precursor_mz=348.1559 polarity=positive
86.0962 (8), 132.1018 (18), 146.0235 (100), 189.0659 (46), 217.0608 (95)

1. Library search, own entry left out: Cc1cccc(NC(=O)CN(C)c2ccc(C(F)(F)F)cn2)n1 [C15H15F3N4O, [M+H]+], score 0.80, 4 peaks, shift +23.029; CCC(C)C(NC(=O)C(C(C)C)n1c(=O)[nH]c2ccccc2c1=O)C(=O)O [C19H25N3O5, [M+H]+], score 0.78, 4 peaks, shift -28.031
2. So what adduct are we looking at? [M+H]+
3. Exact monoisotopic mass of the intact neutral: 347.1481
4. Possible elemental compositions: C10H27ClN5O4P (-0.9 ppm), C17H21N3O5 (+1.4 ppm), C20H20F3NO (-3.1 ppm); 29 CHNOPSFCl formulas within 5 ppm
5. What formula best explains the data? C17H21N3O5
6. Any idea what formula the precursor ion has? C17H22N3O5+
7. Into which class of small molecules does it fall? Organic acids and derivatives / Carboxylic acids and derivatives
8. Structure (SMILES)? CCC(C)C(NC(=O)C(C)n1c(=O)[nH]c2ccccc2c1=O)C(=O)O
9. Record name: EiM07-17663
10. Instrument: Orbitrap ID-X
11. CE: NCE 15/20/60 merged
